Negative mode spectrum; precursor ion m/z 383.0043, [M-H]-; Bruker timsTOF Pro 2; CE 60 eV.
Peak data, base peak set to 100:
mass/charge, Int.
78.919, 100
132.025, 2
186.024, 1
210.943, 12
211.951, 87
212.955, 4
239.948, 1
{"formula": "C15H14BrFN2O4", "smiles": "O=C(O)CC1CN(C(=O)c2cc3c(F)cc(Br)cc3[nH]2)CCO1"}
